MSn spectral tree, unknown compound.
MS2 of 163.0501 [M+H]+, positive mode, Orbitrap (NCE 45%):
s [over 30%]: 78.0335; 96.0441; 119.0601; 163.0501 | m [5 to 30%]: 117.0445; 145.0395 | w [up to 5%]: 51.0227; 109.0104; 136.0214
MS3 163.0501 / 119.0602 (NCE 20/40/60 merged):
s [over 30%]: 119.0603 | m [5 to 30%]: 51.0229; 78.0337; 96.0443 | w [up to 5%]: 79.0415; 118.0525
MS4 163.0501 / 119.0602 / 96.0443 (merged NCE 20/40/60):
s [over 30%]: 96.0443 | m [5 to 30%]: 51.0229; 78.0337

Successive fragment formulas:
C8H7N2O2+, minus CO2 gives C7H7N2+
Question: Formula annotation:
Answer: C8H6N2O2
Question: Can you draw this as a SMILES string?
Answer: O=C(O)c1cccc2nccn12
